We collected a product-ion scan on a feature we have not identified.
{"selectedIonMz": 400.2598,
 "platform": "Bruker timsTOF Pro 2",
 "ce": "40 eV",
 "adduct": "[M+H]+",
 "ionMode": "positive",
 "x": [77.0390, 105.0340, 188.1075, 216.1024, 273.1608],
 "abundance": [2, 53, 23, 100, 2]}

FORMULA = C23H33N3O3
SMILES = CC(C)(NC(=O)C1CCCN(C(=O)c2ccccc2)C1)C(=O)NCC1CCCC1
